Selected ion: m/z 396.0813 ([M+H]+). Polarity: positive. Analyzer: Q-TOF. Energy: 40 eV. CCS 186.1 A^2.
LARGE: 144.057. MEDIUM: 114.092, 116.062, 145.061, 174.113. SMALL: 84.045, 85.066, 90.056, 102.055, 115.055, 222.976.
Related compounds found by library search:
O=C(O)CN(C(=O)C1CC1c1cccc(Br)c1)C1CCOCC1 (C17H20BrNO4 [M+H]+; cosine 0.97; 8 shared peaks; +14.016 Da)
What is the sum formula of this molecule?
C18H22BrNO4
Top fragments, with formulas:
174.113 C8H16NO3+; 144.057 C10H8O+; 116.062 C9H8+; 115.055 C9H7+; 114.092 C6H12NO+
Please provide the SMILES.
O=C(O)CCN(C(=O)C1CC1c1cccc(Br)c1)C1CCOCC1
